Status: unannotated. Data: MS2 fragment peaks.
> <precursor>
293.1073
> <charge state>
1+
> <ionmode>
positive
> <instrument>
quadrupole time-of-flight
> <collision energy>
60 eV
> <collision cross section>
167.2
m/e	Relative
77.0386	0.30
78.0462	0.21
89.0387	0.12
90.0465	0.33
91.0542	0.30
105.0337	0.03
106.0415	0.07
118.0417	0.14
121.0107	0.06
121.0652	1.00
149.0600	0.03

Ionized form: [M+H]+
What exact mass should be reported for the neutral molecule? 292.0994
Best-matching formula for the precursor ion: C13H17N4O2S+
Which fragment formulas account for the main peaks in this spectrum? 121.0652 C8H9O+, 91.0542 C7H7+, 90.0465 C7H6+
Q: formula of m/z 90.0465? C7H6+
Mass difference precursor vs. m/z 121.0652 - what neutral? C5H8N4OS
Indicative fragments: 105.0337 = benzoyl; 91.0542 = benzyl/tropylium; 77.0386 = phenyl
Which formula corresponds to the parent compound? C13H16N4O2S
double_bond_equivalents: 8
Detected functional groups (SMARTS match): ester, methoxy, thioether, benzene ring
Identity: methyl 4-({[1-(propan-2-yl)-1H-1,2,3,4-tetrazol-5-yl]sulfanyl}methyl)benzoate
Compound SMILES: COC(=O)c1ccc(CSc2nnnn2C(C)C)cc1
